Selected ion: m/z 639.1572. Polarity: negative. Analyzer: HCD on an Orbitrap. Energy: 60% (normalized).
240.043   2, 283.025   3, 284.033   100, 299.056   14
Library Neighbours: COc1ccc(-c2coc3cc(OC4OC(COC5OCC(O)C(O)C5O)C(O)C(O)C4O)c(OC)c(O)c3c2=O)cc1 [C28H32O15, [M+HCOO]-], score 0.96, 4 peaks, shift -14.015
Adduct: [M+HCOO]-
Formula: C27H30O15
Fragments: 299.056 C16H11O6-, 284.033 C15H8O6-
Rdbe: 13
Np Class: Shikimates and Phenylpropanoids / Isoflavonoids
Smiles: COc1c(OC2OC(COC3OCC(O)C(O)C3O)C(O)C(O)C2O)cc2occ(-c3ccc(O)cc3)c(=O)c2c1O
Name: Tectorigenin 7-O-xylosylglucoside
Main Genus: Pueraria
